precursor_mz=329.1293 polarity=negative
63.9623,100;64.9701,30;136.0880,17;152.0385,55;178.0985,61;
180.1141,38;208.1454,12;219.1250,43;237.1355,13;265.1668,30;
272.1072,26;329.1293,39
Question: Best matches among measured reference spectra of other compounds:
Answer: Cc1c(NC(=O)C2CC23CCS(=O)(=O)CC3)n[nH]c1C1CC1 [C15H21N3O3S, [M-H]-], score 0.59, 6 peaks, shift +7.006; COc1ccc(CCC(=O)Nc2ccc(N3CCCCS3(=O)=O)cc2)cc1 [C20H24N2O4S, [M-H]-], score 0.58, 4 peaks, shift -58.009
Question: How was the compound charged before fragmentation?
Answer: [M-H]-
Question: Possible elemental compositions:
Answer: C14H28Cl2O4 (+0.3 ppm), C11H16F2N8O2 (+0.4 ppm), C13H22N4O4S (+1.2 ppm); 30 CHNOPSFCl formulas within 5 ppm
Question: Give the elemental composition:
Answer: C13H22N4O4S
Question: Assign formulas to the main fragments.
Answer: 178.0985 C9H12N3O-; 152.0385 C4H10NO3S-; 63.9623 O2S-
Question: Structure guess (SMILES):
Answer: CCOCCNS(=O)(=O)c1cccc(N(C)CC(=O)NC)n1
Question: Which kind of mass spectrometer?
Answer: Orbitrap ID-X, MSn scans merged into one pseudo-MS2
Question: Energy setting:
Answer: merged NCE 20/30/40/60
